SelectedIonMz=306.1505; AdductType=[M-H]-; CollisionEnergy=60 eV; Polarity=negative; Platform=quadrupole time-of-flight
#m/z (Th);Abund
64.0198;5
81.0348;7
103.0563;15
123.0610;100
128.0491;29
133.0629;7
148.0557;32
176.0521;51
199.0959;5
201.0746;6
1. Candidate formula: C17H22FNO3
2. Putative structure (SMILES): c1(F)cc(C)c(C(=O)NC2CC(O)C23CCOCC3)c(C)c1
